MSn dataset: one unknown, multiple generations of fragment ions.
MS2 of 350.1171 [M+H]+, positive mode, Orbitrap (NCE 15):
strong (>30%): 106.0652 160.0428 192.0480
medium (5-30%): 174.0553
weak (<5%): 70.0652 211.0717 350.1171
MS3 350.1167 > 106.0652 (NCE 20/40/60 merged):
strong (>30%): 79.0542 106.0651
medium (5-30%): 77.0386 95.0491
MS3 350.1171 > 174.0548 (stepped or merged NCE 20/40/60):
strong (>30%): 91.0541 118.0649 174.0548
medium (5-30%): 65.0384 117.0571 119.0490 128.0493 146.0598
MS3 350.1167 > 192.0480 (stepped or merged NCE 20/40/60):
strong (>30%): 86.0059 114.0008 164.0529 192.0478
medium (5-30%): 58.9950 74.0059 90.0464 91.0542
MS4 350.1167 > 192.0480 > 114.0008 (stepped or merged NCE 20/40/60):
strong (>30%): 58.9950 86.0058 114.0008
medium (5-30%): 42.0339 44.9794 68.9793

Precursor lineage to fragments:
C16H20N3O4S+ -(C9H12N2O4S)-> C7H8N+
C16H20N3O4S+ -(C6H12N2O2S)-> C10H8NO2+
C16H20N3O4S+ -(C6H10N2O3)-> C10H10NOS+ -(C6H6)-> C4H4NOS+
{"formula": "C16H19N3O4S", "class": "Beta lactams", "name": "Ampicillin", "smiles": "CC1(C)SC2C(NC(=O)C(N)c3ccccc3)C(=O)N2C1C(=O)O", "reported_from": "Streptomyces niveus, Streptomyces koyangensis, Streptomyces hygroscopicus and 1 more"}
